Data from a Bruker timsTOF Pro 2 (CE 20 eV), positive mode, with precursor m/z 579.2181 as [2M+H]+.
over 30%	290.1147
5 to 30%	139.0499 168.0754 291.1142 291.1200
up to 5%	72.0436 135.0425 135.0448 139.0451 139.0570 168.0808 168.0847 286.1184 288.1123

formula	C14H15N3O4
fragments	290.1147 C14H16N3O4+; 168.0754 C7H10N3O2+; 139.0499 C6H7N2O2+
name	1-[(1,3-dioxaindan-5-yl)methyl]-3-[(3-methyl-1,2-oxazol-5-yl)methyl]urea
smiles	C(NC(=O)NCc1ccc2c(c1)OCO2)c1cc(C)no1
